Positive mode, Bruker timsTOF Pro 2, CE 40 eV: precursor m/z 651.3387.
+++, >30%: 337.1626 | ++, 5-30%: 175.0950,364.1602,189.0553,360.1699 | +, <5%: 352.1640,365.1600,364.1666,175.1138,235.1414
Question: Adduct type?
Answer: [2M+Na]+
Question: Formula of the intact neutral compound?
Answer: C17H22N4O2
Question: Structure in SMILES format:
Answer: CC(C)c1ccc(O)c(C(=O)NCCn2cnnc2C2CC2)c1
Question: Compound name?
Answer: N-[2-(3-cyclopropyl-4H-1,2,4-triazol-4-yl)ethyl]-2-hydroxy-5-(propan-2-yl)benzamide
